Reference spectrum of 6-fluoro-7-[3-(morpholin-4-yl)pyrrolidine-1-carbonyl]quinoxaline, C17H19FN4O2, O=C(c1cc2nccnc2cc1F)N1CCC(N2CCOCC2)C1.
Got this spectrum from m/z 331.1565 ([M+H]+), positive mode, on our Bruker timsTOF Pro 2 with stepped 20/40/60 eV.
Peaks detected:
        #      Mass        RA annotation
---------------------------------------
        1  100.0184         2
        2  120.0249        13
        3  128.0950         3 C6H12N2O+
        4  140.1075         3  C8H14NO+
        5  147.0361        34  C8H4FN2+
        6  175.0309       100 C9H4FN2O+
        7  244.0887        27 C13H11FN3O+
        8  303.1255         9 C15H16FN4O2+
        9  331.1569        67 C17H20FN4O2+
